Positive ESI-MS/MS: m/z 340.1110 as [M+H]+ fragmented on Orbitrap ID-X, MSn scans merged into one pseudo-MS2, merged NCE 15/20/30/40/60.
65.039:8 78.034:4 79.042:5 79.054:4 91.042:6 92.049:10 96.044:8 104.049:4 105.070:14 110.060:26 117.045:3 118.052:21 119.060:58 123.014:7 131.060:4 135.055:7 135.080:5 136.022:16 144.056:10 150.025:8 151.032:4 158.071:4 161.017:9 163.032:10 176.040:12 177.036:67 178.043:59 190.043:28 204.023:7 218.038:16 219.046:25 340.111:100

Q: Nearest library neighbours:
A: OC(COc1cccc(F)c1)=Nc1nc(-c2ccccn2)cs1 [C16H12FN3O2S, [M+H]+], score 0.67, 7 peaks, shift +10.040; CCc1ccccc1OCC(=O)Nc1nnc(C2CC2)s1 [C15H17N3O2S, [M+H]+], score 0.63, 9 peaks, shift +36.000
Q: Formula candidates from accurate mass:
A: C10H13N9O5 (-0.7 ppm), C9H21Cl2F2N5O2 (-0.9 ppm), C18H17N3O2S (-1.3 ppm), C12H20Cl2FN5O (+2.4 ppm); 37 CHNOPSFCl formulas within 5 ppm
Q: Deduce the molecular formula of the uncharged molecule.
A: C18H17N3O2S
Q: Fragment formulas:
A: 218.038 C10H8N3OS+; 190.043 C9H8N3S+; 178.043 C8H8N3S+; 177.036 C8H7N3S+; 105.070 C8H9+
Q: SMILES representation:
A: c1nc(NC(=O)COc2ccc(C)cc2C)sc1-c1ccccn1
